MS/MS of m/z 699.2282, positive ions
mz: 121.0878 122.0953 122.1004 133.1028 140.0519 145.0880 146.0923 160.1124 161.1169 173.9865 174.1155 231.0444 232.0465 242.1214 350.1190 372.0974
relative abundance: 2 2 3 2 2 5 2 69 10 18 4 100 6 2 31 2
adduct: [2M+H]+
formula: C16H19N3O4S
smiles: CC1CN(C)c2ccccc2CN1C(=O)c1ccc(S(N)(=O)=O)o1
instrument: Bruker timsTOF Pro 2
collision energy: 60 eV
ccs: 236.2
